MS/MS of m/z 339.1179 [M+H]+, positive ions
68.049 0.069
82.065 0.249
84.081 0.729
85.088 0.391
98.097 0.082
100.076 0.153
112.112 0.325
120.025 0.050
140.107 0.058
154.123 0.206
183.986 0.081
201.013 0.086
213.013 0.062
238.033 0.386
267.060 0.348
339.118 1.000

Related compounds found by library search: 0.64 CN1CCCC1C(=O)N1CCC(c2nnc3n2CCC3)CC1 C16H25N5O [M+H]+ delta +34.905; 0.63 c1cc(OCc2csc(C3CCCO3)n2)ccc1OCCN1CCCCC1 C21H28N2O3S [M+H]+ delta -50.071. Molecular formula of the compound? C16H19FN2O3S. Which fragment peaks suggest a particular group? 84.081 = tetrahydropyridinium (piperidine type). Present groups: nitrile; sulfonamide; benzene ring; piperidine; aryl fluoride. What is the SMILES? N#Cc1cc(F)ccc1S(=O)(=O)N1CCC(OC2CCC2)CC1. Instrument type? Bruker timsTOF Pro 2. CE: 20/40/60 eV combined. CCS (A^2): 174.8.
